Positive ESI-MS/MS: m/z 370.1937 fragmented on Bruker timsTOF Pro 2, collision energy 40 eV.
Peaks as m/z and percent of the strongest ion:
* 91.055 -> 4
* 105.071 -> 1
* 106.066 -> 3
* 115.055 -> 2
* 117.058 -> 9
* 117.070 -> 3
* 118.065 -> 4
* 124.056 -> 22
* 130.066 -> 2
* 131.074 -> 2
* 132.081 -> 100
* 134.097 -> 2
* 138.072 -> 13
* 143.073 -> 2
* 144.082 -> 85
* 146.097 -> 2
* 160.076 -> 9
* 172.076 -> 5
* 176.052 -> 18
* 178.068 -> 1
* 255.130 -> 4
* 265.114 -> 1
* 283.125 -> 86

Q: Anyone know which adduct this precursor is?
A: [M+H]+
Q: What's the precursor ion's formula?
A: C21H25FN3O2+
Q: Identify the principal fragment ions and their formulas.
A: 283.125 C17H16FN2O+, 176.052 C10H7FNO+, 138.072 C8H9FN+, 132.081 C9H10N+, 124.056 C7H7FN+
Q: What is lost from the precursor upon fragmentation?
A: C4H9NO (morpholine) to 283.125
Q: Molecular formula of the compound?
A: C21H24FN3O2
Q: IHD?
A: 11
Q: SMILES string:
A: O=C1C(Nc2ccccc2CN2CCOCC2)CCN1c1ccccc1F
